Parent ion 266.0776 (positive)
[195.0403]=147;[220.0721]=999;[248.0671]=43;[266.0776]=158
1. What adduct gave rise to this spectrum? [M+H]+
2. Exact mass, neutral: 265.0699
3. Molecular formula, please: C11H11N3O5
4. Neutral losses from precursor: H2O (water) to 248.0671; CH2O2 (formic acid (or H2O + CO)) to 220.0721
5. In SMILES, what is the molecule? Cc1oc2nc[nH]c(=O)c2c1C(=O)NC(C)C(=O)O
6. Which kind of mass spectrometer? Orbitrap ID-X
7. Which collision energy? 15% (normalized)
